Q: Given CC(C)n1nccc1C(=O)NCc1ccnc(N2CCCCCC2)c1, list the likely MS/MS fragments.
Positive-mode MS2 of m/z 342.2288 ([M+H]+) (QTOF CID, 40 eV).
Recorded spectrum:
# +++ (over 30%)
206.166 [C12H20N3+], 300.183 [C16H22N5O+]
# ++ (5 to 30%)
95.025 [C4H3N2O+], 137.072 [C7H9N2O+], 189.139 [C12H17N2+], 230.104 [C11H12N5O+], 232.145 [C13H18N3O+], 298.167 [C16H20N5O+], 342.229 [C19H28N5O+]
# + (up to 5%)
136.087 [C7H10N3+], 205.157, 218.104
Collision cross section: 189.2
